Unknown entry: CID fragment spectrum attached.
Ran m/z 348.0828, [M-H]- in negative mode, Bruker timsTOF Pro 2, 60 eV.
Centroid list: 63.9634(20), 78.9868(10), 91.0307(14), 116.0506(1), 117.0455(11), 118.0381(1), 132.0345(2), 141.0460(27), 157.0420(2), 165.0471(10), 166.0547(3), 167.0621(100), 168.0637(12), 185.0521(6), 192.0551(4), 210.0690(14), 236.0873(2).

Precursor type [M-H]-; M(neutral) = 348.0828 + 1.0073 = 349.0901 Da.
Taking C16H16FN3O3S from the 99 candidates at 10 ppm (+1.2 ppm error, RDBE 10).
Fragment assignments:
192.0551 C12H6N3-, loss of C4H9FO3S
185.0521 C11H6FN2-, loss of C5H9NO3S
141.0460 C9H5N2-, loss of C7H10FNO3S
117.0455 C7H5N2-, loss of C9H10FNO3S
91.0307 C5H3N2-, loss of C11H12FNO3S
78.9868 CH3O2S-, loss of C15H12FN3O
63.9634 O2S-, loss of C16H15FN3O
Fragment-to-structure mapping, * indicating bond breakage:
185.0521 *c1cccnc1Nc1ccccc1F
91.0307 *Nc1ncccc1*
Record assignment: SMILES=O=C(NC1CCS(=O)(=O)C1)c1cccnc1Nc1ccccc1F; formula=C16H16FN3O3S
Isomeric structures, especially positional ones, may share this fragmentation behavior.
